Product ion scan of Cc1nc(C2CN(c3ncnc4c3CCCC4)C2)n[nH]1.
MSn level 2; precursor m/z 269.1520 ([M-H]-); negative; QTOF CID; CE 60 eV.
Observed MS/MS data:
# | Product m/z | abundance | label
1 | 96.0563 | 15 | C4H6N3-
2 | 104.0496 | 4 | C7H6N-
3 | 105.0451 | 4 | C6H5N2-
4 | 108.0573 | 100 | C5H6N3-
5 | 119.0620 | 5 | C7H7N2-
6 | 120.0562 | 5 | C6H6N3-
7 | 121.0780 | 7 | C7H9N2-
8 | 131.0470 | 5 | C7H5N3-
9 | 143.0610 | 16 | C9H7N2-
10 | 144.0565 | 19 | C8H6N3-
11 | 146.0728 | 19 | C8H8N3-
12 | 147.0927 | 4 | C9H11N2-
13 | 148.0871 | 9 | C8H10N3-
14 | 149.0946 | 2 | C8H11N3-
15 | 157.0772 | 2 | C10H9N2-
16 | 158.0707 | 7 | C9H8N3-
Collision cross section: 173.9
